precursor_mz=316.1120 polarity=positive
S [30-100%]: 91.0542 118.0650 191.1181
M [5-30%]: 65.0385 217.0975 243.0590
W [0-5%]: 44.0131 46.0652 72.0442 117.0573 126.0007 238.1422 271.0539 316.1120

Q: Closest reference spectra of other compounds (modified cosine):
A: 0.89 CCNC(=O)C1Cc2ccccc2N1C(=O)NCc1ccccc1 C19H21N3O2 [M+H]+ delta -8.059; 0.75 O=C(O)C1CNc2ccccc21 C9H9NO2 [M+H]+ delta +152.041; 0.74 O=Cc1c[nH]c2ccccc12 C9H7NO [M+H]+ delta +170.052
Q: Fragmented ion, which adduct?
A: [M+H]+
Q: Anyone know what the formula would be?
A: C16H17N3O2S
Q: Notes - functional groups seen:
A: amide, urea, benzene ring, thiophene
Q: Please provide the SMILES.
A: CCNC(=O)C1Cc2ccccc2N1C(=O)Nc1cccs1
Q: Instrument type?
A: Orbitrap ID-X, MSn scans merged into one pseudo-MS2
Q: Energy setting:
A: stepped or merged NCE 15/20/40/60
